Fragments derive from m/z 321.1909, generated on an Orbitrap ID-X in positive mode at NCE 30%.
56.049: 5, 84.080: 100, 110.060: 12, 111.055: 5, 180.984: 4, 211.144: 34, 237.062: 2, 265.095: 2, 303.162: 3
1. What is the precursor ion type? [M+H]+
2. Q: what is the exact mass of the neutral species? 320.1848
3. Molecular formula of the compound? C16H24N4O3
4. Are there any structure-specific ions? 84.080 = tetrahydropyridinium (piperidine type)
5. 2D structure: Cc1cnc(OC2CCN(C(=O)NCC3CCCO3)CC2)nc1
